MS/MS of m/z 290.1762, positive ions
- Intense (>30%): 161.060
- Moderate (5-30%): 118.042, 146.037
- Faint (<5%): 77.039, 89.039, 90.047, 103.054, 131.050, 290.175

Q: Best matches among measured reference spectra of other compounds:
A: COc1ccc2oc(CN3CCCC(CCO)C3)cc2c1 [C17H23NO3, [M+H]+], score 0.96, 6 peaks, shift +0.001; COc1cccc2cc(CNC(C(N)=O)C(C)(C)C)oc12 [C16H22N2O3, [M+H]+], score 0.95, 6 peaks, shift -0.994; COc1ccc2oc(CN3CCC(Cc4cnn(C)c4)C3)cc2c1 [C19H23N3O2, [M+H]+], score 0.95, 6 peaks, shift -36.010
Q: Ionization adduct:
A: [M+H]+
Q: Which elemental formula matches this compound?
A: C17H23NO3
Q: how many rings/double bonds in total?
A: 7
Q: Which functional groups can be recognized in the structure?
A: methoxy, tertiary amine, benzene ring, piperidine, furan
Q: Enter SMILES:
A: CCOC1CCN(Cc2cc3cc(OC)ccc3o2)CC1
Q: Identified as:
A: 4-ethoxy-1-[(5-methoxy-1-benzofuran-2-yl)methyl]piperidine
Q: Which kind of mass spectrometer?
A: Bruker timsTOF Pro 2
Q: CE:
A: 20/40/60 eV combined
